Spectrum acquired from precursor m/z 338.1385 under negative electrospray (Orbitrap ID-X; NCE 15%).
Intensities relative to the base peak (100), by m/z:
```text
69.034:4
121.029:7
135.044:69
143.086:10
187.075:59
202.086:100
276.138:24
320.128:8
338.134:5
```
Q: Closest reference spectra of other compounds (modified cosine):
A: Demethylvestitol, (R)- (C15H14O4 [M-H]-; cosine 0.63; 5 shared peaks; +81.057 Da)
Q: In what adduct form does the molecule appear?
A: [M-H]-
Q: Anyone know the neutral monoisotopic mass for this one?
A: 339.1471
Q: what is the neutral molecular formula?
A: C20H21NO4
Q: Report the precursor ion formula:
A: C20H20NO4-
Q: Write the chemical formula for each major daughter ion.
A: 320.128 C20H18NO3-, 202.086 C12H12NO2-, 187.075 C12H11O2-, 135.044 C8H7O2-, 69.034 C4H5O-
Q: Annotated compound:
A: 2-Oxo-2-phenylethyl 5-oxo-5-(4-toluidino)pentanoate
Q: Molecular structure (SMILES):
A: Cc1ccc(NC(=O)CCCC(=O)OCC(=O)c2ccccc2)cc1
